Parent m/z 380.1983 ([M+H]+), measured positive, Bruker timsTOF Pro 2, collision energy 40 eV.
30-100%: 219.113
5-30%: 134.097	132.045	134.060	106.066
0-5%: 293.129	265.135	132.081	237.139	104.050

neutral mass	379.1896
precursor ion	C22H26N3O3+
fragments	293.129 C18H17N2O2+; 219.113 C12H15N2O2+; 134.097 C9H12N+; 134.060 C8H8NO+; 132.045 C8H6NO+; 106.066 C7H8N+
neutral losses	C4H9NO (morpholine) to 293.129
formula	C22H25N3O3
rdbe	12
groups	amide, aniline nitrogen, benzene ring, morpholine
smiles	CC1Cc2ccccc2N1C(=O)CNc1cccc(C(=O)N2CCOCC2)c1
